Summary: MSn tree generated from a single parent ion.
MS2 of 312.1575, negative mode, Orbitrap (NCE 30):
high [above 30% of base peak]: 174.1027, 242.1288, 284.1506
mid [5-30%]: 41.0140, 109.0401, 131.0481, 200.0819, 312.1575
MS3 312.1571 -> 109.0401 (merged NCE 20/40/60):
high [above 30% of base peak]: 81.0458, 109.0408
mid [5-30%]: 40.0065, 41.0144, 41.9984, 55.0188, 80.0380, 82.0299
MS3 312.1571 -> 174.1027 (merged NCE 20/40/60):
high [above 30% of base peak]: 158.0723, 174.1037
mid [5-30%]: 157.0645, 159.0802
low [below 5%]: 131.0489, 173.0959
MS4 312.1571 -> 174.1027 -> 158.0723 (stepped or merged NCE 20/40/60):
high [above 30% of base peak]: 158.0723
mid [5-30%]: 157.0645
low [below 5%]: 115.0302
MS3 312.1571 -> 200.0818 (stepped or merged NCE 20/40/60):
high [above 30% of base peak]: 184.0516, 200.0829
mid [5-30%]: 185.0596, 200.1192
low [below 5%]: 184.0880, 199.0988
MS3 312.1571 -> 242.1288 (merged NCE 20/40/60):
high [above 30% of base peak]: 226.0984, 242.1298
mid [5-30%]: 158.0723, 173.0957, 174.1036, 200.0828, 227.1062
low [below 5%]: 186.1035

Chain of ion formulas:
C15H18N7O- -(C5H6N4O)-> C10H12N3- -(CH4)-> C9H8N3-
C15H18N7O- -(C4H8N4)-> C11H10N3O-
C15H18N7O- -(CH2N4)-> C14H16N3O-
Adduct: [M-H]-
Formula: C15H19N7O
Smiles: CC(C)c1nc2ccc(NC(=O)CCCn3cnnn3)cc2[nH]1
